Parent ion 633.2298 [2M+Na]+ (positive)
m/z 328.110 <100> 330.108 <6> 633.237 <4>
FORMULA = C15H19N3O2S
INSTRUMENT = Bruker timsTOF Pro 2
COLLISION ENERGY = 20 eV
CCS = 252.2
